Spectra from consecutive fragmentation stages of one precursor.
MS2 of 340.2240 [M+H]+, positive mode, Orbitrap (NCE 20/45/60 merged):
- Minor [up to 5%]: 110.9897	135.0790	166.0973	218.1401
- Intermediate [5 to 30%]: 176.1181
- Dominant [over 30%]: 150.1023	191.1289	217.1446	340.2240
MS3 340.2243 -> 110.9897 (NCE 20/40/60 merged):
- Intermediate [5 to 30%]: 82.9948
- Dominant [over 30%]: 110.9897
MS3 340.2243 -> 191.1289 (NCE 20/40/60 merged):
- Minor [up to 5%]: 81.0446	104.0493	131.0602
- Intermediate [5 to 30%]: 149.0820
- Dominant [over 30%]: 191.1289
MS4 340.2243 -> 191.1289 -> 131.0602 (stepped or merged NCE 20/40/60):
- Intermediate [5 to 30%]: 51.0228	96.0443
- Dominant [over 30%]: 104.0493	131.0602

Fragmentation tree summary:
C18H26N7+ -(C8H11N3)-> C10H15N4+ -(C2H8N2)-> C8H7N2+
1. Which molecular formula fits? C18H25N7
2. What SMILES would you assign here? CCc1cc(N2CCN(c3nccc(N4CCCC4)n3)CC2)ncn1
